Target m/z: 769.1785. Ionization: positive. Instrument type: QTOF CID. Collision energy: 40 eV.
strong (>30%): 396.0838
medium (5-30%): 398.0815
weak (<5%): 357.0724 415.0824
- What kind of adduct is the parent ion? [2M+Na]+
- Neutral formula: C17H16ClN5O3
- Candidate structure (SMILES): Cn1ncc2c1CCN(C(=O)c1cc3c(cc1Cl)NC(=O)C3)C2C(N)=O
